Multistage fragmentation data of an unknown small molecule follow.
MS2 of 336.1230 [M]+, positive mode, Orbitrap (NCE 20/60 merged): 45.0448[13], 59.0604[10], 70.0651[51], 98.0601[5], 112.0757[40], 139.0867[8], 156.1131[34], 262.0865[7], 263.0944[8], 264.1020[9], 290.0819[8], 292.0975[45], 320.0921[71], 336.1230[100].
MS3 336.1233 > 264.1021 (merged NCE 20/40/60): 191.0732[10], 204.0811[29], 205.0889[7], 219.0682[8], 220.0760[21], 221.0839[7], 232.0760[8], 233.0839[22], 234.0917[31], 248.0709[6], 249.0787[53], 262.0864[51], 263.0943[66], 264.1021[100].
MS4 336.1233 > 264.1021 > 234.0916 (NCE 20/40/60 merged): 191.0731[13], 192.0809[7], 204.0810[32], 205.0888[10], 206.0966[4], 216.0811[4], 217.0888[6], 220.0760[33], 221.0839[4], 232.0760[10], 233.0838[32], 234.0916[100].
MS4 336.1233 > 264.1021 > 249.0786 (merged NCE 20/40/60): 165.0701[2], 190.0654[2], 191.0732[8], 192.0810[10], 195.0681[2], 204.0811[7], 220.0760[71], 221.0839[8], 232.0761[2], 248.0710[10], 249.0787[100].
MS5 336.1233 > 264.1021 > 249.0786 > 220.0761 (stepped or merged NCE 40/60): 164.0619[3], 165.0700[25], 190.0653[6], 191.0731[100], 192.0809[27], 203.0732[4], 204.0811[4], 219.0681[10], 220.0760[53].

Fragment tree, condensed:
C20H18NO4+ -(C3H4O2)-> C17H14NO2+ -(CH2O)-> C16H12NO+
C20H18NO4+ -(C3H4O2)-> C17H14NO2+ -(CH3)-> C16H11NO2+ -(CHO)-> C15H10NO+
1. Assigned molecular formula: C20H18NO4+
2. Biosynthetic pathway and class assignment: Alkaloids > Tyrosine alkaloids
3. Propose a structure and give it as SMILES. c12ccc3cc4[n+](cc3c1OCO2)CCc1cc(OC)c(OC)cc1-4
4. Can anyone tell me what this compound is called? Epiberberine
